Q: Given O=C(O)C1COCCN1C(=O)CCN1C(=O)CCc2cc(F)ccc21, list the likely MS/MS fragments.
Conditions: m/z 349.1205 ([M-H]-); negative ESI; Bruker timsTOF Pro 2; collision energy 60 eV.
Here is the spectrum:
S > 30 %	134.042 / 162.037 / 164.052
M 5–30 %	71.014 / 136.057 / 142.030 / 144.046 / 146.041 / 162.057
